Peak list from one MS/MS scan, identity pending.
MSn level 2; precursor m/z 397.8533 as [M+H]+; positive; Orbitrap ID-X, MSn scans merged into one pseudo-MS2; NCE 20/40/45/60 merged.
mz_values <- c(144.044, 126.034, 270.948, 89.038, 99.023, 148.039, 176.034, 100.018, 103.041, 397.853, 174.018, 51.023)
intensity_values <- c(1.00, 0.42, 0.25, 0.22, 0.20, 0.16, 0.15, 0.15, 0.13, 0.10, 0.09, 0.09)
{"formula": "C9H5I2NO", "smiles": "c1(I)cc(I)c(O)c2ncccc12", "name": "iodoquinol"}
